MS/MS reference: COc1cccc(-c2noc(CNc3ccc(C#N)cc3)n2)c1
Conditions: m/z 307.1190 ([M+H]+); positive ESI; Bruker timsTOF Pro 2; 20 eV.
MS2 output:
│ n │ m/z │ intensidade │ atribuição │
│ 1 │ 131.0610 │ 100 │ C8H7N2+ │
│ 2 │ 149.0714 │ 83 │ C8H9N2O+ │
│ 3 │ 177.0662 │ 15 │ C9H9N2O2+ │
│ 4 │ 307.1194 │ 6 │ C17H15N4O2+ │
CCS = 177.1
